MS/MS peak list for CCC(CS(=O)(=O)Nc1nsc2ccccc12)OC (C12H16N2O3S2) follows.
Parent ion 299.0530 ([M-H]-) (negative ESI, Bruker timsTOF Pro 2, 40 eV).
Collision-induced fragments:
102.0356 = 322; 117.0461 = 27; 120.9995 = 71; 134.0072 = 31 "C7H4NS-"; 147.0021 = 28 "C7H3N2S-"; 148.0101 = 999 "C7H4N2S-"; 211.9735 = 34 "C7H4N2O2S2-"; 267.0261 = 53 "C11H11N2O2S2-"
